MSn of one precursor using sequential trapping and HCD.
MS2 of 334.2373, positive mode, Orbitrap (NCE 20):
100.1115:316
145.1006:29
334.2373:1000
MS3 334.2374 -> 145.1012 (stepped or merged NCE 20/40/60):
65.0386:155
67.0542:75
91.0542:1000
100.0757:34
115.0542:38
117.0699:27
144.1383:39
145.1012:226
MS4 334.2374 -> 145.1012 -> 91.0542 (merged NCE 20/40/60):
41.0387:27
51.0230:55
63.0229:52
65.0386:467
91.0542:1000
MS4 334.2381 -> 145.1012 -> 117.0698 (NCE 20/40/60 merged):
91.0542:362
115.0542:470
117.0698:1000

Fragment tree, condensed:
C20H32NO3+ -(C9H19NO3)-> C11H13+ -(C4H6)-> C7H7+
C20H32NO3+ -(C9H19NO3)-> C11H13+ -(C2H4)-> C9H9+
{"adduct": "[M+H]+", "formula": "C20H31NO3", "class": "Benzene and substituted derivatives", "smiles": "C(COCCOC(=O)C1(c2ccccc2)CCCC1)N(CC)CC", "name": "carbetapentane"}
